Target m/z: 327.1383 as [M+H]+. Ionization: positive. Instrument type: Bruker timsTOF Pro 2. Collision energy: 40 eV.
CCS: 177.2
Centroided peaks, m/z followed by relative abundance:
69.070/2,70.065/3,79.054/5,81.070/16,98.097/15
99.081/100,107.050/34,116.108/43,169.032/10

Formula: C15H22N2O4S
Rdbe: 6
Smiles: CC(NC(=O)NCc1ccc(S(C)(=O)=O)cc1)C1CCCO1
Name: 1-[(4-methanesulfonylphenyl)methyl]-3-[1-(oxolan-2-yl)ethyl]urea
